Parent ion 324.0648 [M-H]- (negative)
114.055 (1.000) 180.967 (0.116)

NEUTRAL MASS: 325.0717
CANDIDATE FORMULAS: C14H16FN3OS2 (+0.6 ppm), C15H16ClNO5 (+1.2 ppm), C13H15N3O5S (-3.6 ppm), C8H14Cl2FN9 (-3.8 ppm), C12H15F3NO4P (+9.2 ppm); 77 CHNOPSFCl formulas within 10 ppm
FORMULA: C15H16ClNO5
FRAGMENTS: 114.055 C5H8NO2-
SMILES: O=C(O)C1CCN(C(=O)Cc2cc(Cl)c3c(c2)OCCO3)C1
INSTRUMENT: Bruker timsTOF Pro 2
COLLISION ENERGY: 40 eV
CCS: 183.1
